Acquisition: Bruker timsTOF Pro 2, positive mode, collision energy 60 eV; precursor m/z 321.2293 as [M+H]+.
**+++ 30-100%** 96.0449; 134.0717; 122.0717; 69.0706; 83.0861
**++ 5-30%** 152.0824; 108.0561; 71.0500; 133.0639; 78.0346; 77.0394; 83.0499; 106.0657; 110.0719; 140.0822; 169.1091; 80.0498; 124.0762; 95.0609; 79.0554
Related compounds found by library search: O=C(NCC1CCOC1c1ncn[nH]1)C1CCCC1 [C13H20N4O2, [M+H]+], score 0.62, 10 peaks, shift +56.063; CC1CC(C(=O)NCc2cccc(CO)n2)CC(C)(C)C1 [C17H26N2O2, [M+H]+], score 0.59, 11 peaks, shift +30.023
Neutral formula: C17H28N4O2
Annotated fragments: 134.0717 C7H8N3+, 122.0717 C6H8N3+, 96.0449 C5H6NO+
IHD? 6
Enter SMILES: CC1CC(C(=O)NCc2nnc(C3CCCO3)[nH]2)CC(C)(C)C1
Name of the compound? 3,3,5-trimethyl-N-{[5-(oxolan-2-yl)-4H-1,2,4-triazol-3-yl]methyl}cyclohexane-1-carboxamide
